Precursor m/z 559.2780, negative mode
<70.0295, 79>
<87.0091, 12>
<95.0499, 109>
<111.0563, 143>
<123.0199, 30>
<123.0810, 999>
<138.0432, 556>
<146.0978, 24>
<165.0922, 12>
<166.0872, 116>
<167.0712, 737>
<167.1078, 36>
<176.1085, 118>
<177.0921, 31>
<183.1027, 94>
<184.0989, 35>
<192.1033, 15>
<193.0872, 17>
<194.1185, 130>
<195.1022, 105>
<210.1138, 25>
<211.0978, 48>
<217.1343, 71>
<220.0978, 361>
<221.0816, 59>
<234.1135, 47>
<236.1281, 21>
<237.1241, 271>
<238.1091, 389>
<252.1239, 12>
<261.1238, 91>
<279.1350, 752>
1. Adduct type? [2M-H]-
2. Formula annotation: C14H20N2O4
3. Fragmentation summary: 279.1350 C14H19N2O4-; 167.0712 C9H11O3-; 123.0810 C8H11O-
4. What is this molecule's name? 4-{[(3,5-dimethyl-1,2-oxazol-4-yl)carbamoyl]methyl}cyclohexane-1-carboxylic acid
5. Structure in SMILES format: c1(NC(=O)CC2CCC(C(=O)O)CC2)c(C)noc1C
6. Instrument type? Bruker timsTOF Pro 2
7. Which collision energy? 60 eV
8. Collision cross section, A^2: 235.8
